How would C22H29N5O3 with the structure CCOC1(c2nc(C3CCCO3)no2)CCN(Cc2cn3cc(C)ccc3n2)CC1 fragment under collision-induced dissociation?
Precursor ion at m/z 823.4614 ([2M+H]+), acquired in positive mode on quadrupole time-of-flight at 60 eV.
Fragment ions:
strong (>30%): 412.236 174.102
medium (5-30%): 187.098 145.075
